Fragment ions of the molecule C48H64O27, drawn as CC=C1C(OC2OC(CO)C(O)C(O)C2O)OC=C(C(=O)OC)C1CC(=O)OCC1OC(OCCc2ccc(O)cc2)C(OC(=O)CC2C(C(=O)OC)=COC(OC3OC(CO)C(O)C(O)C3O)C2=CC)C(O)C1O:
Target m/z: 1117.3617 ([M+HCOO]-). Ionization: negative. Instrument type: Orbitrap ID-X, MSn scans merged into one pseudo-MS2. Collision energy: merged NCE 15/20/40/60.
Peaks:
**major, 30-100%** 68.9975, 71.0132, 89.0238, 93.0339, 101.0237, 119.0494, 121.0287, 153.0184
**moderate, 5-30%** 59.0133, 69.0339, 85.0288, 95.0132, 99.0080, 113.0237, 119.0344, 149.0234, 179.0552, 181.0497, 223.0602, 403.1239
